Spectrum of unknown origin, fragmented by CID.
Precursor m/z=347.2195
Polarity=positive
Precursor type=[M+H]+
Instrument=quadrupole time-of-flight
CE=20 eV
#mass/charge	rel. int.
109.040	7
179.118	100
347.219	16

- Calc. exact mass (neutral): 346.2117
- Ion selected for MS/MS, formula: C17H27N6O2+
- Top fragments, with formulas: 179.118 C10H15N2O+; 109.040 C5H5N2O+
- m/z 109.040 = C5H5N2O+
- Which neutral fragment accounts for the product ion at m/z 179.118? C7H12N4O
- Based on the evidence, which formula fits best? C17H26N6O2
- rdbe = 8
- What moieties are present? amide; piperidine; pyrazole
- Best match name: 5-{1-[5-methyl-1-(pentan-3-yl)-1H-pyrazole-4-carbonyl]piperidin-3-yl}-2,3-dihydro-1H-1,2,4-triazol-3-one
- Any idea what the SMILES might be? [nH]1[nH]c(=O)nc1C1CCCN(C(=O)c2cnn(C(CC)CC)c2C)C1
